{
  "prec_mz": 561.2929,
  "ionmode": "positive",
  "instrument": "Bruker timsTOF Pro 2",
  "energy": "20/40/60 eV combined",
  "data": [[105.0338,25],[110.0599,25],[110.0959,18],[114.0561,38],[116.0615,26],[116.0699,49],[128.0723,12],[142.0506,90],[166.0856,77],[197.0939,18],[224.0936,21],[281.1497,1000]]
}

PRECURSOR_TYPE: [2M+H]+. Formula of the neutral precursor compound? C14H20N2O4. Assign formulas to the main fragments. 281.1497 C14H21N2O4+, 166.0856 C9H12NO2+, 142.0506 C6H8NO3+, 116.0699 C5H10NO2+, 114.0561 C5H8NO2+. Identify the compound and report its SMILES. CCc1noc(CC)c1CC(=O)N1CCC(C(=O)O)C1.
